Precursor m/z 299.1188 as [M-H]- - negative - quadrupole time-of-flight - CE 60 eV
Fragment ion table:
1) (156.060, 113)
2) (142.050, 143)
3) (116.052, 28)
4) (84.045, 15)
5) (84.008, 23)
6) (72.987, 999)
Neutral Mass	300.1256
Precursor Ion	C12H19N4O3S-
Fragments	156.060 C6H10N3S-, 142.050 C6H8NO3-
Formula	C12H20N4O3S
Rdbe	5
Groups	alcohol, urea
Smiles	CC(C)(C)c1nnc(NC(=O)NC2(CO)CCOC2)s1
